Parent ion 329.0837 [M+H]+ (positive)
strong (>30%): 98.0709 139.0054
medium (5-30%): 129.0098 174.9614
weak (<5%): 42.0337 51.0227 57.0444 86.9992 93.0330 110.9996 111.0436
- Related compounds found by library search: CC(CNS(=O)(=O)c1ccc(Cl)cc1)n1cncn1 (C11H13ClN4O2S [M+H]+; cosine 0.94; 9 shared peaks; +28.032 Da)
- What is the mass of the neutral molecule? 328.0761
- Formula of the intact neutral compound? C13H17ClN4O2S
- What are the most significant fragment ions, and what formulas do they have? 174.9614 C6H4ClO2S+; 98.0709 C4H8N3+
- Precursor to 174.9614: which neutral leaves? C7H14N4
- Assigned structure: Cc1nc(C)n(C(C)CNS(=O)(=O)c2ccc(Cl)cc2)n1
- Instrument: Orbitrap ID-X
- Which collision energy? 60% (normalized)
